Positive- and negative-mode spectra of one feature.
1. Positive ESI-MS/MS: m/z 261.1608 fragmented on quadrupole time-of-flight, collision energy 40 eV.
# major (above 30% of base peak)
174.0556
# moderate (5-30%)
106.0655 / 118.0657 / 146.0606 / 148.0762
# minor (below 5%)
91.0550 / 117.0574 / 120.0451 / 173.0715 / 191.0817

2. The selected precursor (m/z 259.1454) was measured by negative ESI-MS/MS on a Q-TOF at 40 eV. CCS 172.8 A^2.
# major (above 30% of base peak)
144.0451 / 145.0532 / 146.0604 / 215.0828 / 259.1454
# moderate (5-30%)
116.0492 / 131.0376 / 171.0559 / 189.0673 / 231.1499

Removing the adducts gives 260.1535 from 261.1608 as [M+H]+; 260.1527 from 259.1454 as [M-H]-.
formula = C15H20N2O2
fragments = from the [M-H]- precursor, 215.0828 C12H11N2O2-, 189.0673 C10H9N2O2-, 146.0604 C9H8NO-, 145.0532 C9H7NO-, 144.0451 C9H6NO-
smiles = CCC(CC)NC(=O)c1ccc2c(c1)CCC(=O)N2
